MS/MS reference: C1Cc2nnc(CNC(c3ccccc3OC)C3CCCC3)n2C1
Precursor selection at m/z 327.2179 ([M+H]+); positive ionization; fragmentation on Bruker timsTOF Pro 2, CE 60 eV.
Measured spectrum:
91.055 | 999
93.070 | 51
110.072 | 221
121.065 | 219
Collision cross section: 178.1
